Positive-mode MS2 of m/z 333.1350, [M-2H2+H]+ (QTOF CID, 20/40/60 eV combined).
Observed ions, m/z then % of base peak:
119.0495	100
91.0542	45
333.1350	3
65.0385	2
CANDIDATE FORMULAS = C13H25ClF4N2O (-0.4 ppm), C19H20N4O2 (+1.2 ppm), C13H26Cl2N6 (-1.7 ppm), C7H17F5N10 (+9.6 ppm); 45 CHNOPSFCl formulas within 10 ppm
FORMULA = C19H20N4O2
SMILES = CC(Cn1ncc2ccccc2c1=O)NC(=O)c1cccc(CN)c1
